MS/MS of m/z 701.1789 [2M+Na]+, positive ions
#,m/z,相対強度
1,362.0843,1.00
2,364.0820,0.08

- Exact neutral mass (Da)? 339.0941
- MolecularFormula: C16H18FNO4S
- MS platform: Bruker timsTOF Pro 2
- CE: 40 eV
- Collision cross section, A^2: 243.8
